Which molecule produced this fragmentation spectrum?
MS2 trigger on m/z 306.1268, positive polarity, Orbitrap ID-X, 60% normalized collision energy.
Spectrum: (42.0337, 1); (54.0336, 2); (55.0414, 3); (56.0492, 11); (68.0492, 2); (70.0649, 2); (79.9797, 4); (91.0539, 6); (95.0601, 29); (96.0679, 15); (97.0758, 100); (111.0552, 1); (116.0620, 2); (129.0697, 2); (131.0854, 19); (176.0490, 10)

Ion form [M+H]+; neutral M computed as 306.1268 - 1.0073 = 305.1195.
Searched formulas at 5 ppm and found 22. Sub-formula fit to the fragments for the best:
C15H19N3O2S -0.9 ppm, 100%
C13H13F2N7 -1.7 ppm, 98%
C12H17F2N3O4 +2.7 ppm, 93%
C12H20FN3O3S -4.6 ppm, 99%
Fragment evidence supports C15H19N3O2S and C12H20FN3O3S equally; accepted formula C15H19N3O2S at -0.9 ppm with RDBE 8.
Proposed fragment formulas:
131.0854 C10H11+, loss of C5H9N3O2S
97.0758 C5H9N2+, loss of C10H11NO2S
96.0679 C5H8N2+, loss of C10H12NO2S
95.0601 C5H7N2+, loss of C10H13NO2S
56.0492 C3H6N+, loss of C12H14N2O2S
Assign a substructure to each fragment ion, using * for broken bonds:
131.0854 *C1CCc2cc(C)ccc21
97.0758 *c1c(C)cnn1C
96.0679 *c1c(C)cnn1C
95.0601 *c1c(C)cnn1C
The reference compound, Cc1ccc2c(c1)CCC2NS(=O)(=O)c1c(C)cnn1C, has the formula C15H19N3O2S.
